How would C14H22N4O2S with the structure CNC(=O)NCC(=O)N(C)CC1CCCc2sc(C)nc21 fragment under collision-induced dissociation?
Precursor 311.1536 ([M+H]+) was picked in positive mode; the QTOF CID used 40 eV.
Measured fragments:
WEAK [below 5%]: 97.0111 [C5H5S+]	254.1325 [C12H20N3OS+]	126.0405	280.1119 [C13H18N3O2S+]	209.1120 [C11H17N2S+]	164.0534 [C9H10NS+] | MEDIUM [5-30%]: 125.0423 [C7H9S+]	237.1066 [C12H17N2OS+]	91.0547 | STRONG [above 30% of base peak]: 166.0689 [C9H12NS+]	154.0692 [C8H12NS+]	197.1114 [C10H17N2S+]
CCS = 165.4
